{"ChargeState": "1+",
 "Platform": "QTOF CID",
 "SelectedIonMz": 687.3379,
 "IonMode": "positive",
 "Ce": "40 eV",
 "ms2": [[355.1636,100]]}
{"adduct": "[2M+Na]+", "neutral_mass": "332.1736", "formula": "C18H24N2O4", "fragments": "355.1636 C18H24N2NaO4+"}
